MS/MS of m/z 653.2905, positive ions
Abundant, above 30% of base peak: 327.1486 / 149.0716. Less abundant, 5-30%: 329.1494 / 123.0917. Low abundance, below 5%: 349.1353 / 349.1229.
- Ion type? [2M+H]+
- Formula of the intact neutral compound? C14H22N4O3S
- Identify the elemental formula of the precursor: C28H45N8O6S2+
- Annotated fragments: 327.1486 C14H23N4O3S+; 149.0716 C8H9N2O+; 123.0917 C7H11N2+
- Write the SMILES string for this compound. CS(=O)(=O)N1CCCC1CNC(=O)c1cnn2c1CCCC2
- Known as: N-{[(2R)-1-methanesulfonylpyrrolidin-2-yl]methyl}-4H,5H,6H,7H-pyrazolo[1,5-a]pyridine-3-carboxamide
- Which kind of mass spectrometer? Bruker timsTOF Pro 2
- Which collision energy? 40 eV
- Collision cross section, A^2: 242.9
